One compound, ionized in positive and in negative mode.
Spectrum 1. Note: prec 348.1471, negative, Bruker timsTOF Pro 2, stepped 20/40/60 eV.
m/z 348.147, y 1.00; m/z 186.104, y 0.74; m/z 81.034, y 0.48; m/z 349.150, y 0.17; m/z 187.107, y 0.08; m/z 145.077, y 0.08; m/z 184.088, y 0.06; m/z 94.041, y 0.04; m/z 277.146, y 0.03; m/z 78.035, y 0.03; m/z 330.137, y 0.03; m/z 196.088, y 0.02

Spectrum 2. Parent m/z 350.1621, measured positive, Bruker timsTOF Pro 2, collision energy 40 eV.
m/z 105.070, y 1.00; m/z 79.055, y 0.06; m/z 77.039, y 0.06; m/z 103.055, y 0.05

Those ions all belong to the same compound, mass 349.1544 from 348.1471 as [M-H]-; 349.1548 from 350.1621 as [M+H]+.
Q: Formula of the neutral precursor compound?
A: C19H19N5O2
Q: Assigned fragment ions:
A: from the [M+H]+ precursor, 105.070 C8H9+, 103.055 C8H7+, 79.055 C6H7+, 77.039 C6H5+
Q: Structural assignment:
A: Cc1cccc(Cn2nccc2NC(=O)C(=O)NCc2cccnc2)c1
